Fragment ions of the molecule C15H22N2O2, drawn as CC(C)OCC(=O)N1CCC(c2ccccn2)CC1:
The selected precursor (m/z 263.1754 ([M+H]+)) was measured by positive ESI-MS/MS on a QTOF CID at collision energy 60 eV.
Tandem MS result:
质荷比	相对强度
80.051	5
89.040	3
90.047	4
91.055	10
92.051	5
93.058	4
106.066	11
117.058	100
118.066	50
120.081	6
130.066	63
131.074	44
143.074	3
144.082	14
146.097	56
161.108	6
CCS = 158.6
